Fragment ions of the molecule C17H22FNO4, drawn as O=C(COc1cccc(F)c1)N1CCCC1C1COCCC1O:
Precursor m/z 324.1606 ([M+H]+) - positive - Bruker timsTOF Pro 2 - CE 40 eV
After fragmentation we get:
77.040	10
83.074	9
95.030	29
97.046	35
105.072	6
108.081	10
122.096	6
125.041	100
136.112	13
152.108	6
154.124	8
194.099	43
CCS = 173.4
